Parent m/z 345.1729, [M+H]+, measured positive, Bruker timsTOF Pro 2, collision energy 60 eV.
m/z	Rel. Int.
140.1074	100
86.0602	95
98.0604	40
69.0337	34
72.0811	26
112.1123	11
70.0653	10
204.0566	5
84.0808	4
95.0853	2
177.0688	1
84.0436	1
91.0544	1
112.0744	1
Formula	C18H21FN4O2
Fragments	140.1074 C8H14NO+, 98.0604 C5H8NO+, 86.0602 C4H8NO+
Smiles	c1ccn(-c2ccc(NC(=O)C(C(C)C)N3CCCC3=O)cc2F)n1
